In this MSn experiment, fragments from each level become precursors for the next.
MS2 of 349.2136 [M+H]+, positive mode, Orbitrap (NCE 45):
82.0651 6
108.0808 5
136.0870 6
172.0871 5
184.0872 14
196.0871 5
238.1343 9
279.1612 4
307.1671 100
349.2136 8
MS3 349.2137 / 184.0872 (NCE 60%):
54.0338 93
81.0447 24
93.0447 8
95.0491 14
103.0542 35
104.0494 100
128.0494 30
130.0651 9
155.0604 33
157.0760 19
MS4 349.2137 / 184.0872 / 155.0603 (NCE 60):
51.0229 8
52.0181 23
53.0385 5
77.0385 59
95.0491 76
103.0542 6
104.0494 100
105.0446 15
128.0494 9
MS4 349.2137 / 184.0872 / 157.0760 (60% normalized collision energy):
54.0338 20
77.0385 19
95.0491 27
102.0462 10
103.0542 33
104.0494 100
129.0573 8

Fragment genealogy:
C20H25N6+, minus C9H15N3 gives C11H10N3+, minus CH3N gives C10H7N2+
C20H25N6+, minus C9H15N3 gives C11H10N3+, minus CHN gives C10H9N2+
FORMULA	C20H24N6
SMILES	n1ncn(C(C)C)c1C1CCN(c2ccnc(-c3ccccc3)n2)CC1
